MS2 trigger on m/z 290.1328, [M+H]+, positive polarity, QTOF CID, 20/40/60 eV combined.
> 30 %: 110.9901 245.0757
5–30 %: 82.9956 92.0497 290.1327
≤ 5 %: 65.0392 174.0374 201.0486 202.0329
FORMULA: C15H19N3OS
GROUPS: amide; tertiary amine; pyridine; thiophene
SMILES: CN(C)CCN(Cc1ccccn1)C(=O)c1ccsc1
